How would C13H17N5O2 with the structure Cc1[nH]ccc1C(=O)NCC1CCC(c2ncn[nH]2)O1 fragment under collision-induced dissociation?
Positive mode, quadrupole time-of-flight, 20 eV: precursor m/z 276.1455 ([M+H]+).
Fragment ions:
strong (>30%): 108.045 [C6H6NO+] 169.109 [C7H13N4O+] 276.146 [C13H18N5O2+]
medium (5-30%): 152.083 [C7H10N3O+] 195.089 [C8H11N4O2+]
CCS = 163.4
